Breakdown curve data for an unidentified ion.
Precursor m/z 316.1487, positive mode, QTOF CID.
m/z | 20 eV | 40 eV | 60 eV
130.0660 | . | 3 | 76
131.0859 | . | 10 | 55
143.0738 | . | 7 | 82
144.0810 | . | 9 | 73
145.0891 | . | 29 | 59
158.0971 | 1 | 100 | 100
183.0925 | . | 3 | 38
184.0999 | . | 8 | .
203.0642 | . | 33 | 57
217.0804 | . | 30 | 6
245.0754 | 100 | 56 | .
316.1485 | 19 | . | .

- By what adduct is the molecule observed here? [M+H]+
- So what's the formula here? C17H21N3OS
- Write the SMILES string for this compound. Cc1cc(C)cc(-n2ccnc2SCC(=O)N2CCCC2)c1
